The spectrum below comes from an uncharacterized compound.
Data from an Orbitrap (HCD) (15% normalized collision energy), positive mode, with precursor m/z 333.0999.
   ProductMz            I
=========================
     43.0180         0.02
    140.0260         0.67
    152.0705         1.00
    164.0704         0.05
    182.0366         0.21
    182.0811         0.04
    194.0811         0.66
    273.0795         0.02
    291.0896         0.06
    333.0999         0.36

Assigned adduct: [M+H]+. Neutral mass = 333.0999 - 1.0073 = 332.0926 Da.
Of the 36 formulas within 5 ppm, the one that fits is C17H17ClN2O3 (-0.4 ppm, RDBE 10).
Working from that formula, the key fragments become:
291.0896 C15H16ClN2O2+, loss of ketene (C2H2O)
182.0366 C9H9ClNO+, loss of C8H9NO2
164.0704 C9H10NO2+, loss of C8H8ClNO
152.0705 C8H10NO2+, loss of C9H8ClNO
140.0260 C7H7ClN+, loss of C10H11NO3
These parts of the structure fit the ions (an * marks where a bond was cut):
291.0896 *N(CN1C(=O)C2CC=CCC2C1=O)c1cccc(Cl)c1
182.0366 *CN(C(C)=O)c1cccc(Cl)c1
164.0704 *CN1C(=O)C2CC=CCC2C1=O
152.0705 *N1C(=O)C2CC=CCC2C1=O
Name: N-(3-Chloro-phenyl)-N-(1,3-dioxo-1,3,3a,4,7,7a-hexahydro-isoindol-2-ylmethyl)-acetamide; Formula: C17H17ClN2O3; SMILES: CC(=O)N(CN1C(=O)C2CC=CCC2C1=O)c1cccc(Cl)c1
